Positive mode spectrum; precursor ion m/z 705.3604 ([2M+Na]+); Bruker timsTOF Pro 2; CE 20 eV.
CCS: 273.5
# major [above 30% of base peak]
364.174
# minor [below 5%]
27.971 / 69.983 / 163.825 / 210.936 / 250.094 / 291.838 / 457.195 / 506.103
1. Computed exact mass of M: 341.1852
2. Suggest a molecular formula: C18H23N5O2
3. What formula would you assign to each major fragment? 364.174 C18H23N5NaO2+
4. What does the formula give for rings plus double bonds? 10
5. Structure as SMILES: Cc1nn(C)c(=O)c(C(=O)Nc2cc(C3CC4CCC3C4)[nH]n2)c1C
6. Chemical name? N-(5-{bicyclo[2.2.1]heptan-2-yl}-1H-pyrazol-3-yl)-2,5,6-trimethyl-3-oxo-2,3-dihydropyridazine-4-carboxamide
